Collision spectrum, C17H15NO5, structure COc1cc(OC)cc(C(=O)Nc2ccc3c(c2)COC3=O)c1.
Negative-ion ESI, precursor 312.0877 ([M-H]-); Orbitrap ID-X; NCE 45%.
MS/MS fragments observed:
STRONG, above 30% of base peak | 95.013 122.036 [C7H6O2-] 297.064 [C16H11NO5-] 312.088
MEDIUM, 5-30% | 120.045 [C7H6NO-] 138.031 174.019 [C9H4NO3-] 296.056
WEAK, below 5% | 41.998 [CNO-] 67.018 96.992 123.008 123.044 [C7H7O2-] 130.029 [C8H4NO-] 252.066 [C15H10NO3-] 269.069 [C15H11NO4-]
